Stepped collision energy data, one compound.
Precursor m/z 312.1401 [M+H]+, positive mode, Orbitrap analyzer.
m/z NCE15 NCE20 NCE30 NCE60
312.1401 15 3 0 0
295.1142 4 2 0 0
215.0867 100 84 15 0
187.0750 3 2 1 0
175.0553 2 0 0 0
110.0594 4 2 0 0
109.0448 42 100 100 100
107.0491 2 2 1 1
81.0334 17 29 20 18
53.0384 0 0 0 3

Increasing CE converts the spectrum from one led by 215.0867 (C14H12FO+) to one led by 109.0448 (C7H6F+).
formula: C19H18FNO2
name: N-{2-[(4-fluorobenzyl)oxy]benzyl}-N-(2-furylmethyl)amine
smiles: Fc1ccc(COc2ccccc2CNCc2ccco2)cc1
